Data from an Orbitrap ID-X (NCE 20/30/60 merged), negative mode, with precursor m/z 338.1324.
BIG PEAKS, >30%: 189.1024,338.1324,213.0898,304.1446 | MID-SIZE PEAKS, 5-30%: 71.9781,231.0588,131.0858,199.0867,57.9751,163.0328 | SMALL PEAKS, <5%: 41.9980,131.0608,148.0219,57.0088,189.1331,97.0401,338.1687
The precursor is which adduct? [M-H]-
Formula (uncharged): C19H21N3OS
Notes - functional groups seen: amide; benzene ring
Please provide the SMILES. Cc1ccc(C2CC2C(=O)NNC(=S)NCc2ccccc2)cc1
